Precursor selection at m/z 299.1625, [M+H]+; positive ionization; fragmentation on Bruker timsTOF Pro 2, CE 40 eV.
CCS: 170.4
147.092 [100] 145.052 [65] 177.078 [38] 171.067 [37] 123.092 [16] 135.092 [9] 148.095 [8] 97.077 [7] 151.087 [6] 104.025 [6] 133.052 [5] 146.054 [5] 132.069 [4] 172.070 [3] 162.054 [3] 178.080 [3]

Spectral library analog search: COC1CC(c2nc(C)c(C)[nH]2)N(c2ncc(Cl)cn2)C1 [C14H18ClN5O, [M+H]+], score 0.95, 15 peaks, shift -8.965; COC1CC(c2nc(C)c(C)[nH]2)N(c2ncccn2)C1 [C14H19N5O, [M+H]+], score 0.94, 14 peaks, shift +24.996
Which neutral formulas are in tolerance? C15H18N6O (+3.4 ppm), C10H18F4N6 (+7.8 ppm), C12H28ClN2O2P (-8.3 ppm); 29 CHNOPSFCl formulas within 10 ppm
Give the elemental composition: C15H18N6O
Ring/double-bond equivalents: 10
Key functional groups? methoxy, nitrile, pyrrolidine, imidazole, pyrimidine
Write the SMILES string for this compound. COC1CC(c2nc(C)c(C)[nH]2)N(c2nccc(C#N)n2)C1
